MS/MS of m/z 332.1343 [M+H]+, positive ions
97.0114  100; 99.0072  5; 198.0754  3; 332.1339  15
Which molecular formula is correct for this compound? C16H18FN5S. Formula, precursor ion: C16H19FN5S+. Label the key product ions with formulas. 198.0754 C10H13FNS+, 97.0114 C5H5S+. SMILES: CN(CC1CC(F)CN1Cc1cccs1)c1cnc(C#N)cn1. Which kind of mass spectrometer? Bruker timsTOF Pro 2. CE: 20 eV. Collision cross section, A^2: 173.6.
